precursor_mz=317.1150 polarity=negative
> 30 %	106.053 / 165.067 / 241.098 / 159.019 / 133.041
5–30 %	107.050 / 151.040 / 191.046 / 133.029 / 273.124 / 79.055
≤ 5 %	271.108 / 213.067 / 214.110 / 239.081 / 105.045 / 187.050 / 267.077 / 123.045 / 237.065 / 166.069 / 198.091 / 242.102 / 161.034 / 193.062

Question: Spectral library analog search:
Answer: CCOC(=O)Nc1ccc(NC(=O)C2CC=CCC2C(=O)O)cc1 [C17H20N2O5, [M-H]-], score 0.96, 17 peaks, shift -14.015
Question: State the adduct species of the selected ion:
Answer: [M-H]-
Question: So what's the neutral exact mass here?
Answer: 318.1216
Question: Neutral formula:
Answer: C16H18N2O5
Question: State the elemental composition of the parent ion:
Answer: C16H17N2O5-
Question: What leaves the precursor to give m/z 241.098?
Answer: C2H4O3
Question: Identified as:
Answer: 6-({4-[(methoxycarbonyl)amino]phenyl}carbamoyl)cyclohex-3-ene-1-carboxylic acid
Question: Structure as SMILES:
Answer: COC(=O)Nc1ccc(NC(=O)C2CC=CCC2C(=O)O)cc1
Question: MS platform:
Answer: Bruker timsTOF Pro 2
Question: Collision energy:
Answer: 40 eV
Question: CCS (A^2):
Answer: 181.8
